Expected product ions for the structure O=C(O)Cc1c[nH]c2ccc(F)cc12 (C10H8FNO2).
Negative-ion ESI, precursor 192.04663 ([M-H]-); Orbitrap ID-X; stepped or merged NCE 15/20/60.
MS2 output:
1) 126.03436 29 <C9H4N->
2) 146.04052 15 <C9H5FN->
3) 148.05611 100 <C9H7FN->
4) 192.04576 7 <C10H7FNO2->
